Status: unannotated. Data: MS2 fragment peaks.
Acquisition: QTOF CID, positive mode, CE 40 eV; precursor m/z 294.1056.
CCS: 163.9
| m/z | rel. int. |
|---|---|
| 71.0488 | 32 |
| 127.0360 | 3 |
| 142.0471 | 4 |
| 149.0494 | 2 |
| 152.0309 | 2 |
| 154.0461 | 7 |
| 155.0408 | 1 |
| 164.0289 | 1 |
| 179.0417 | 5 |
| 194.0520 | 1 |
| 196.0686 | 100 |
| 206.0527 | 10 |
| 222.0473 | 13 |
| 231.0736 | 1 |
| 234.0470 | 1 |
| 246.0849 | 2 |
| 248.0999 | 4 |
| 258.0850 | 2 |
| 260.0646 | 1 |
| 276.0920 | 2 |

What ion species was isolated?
[M+H]+
Elemental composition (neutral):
C14H13F2N3O2
Which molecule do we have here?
N-[5-(2,6-difluorophenyl)-1H-pyrazol-3-yl]oxolane-2-carboxamide
Give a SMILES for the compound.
O=C(Nc1cc(-c2c(F)cccc2F)[nH]n1)C1CCCO1
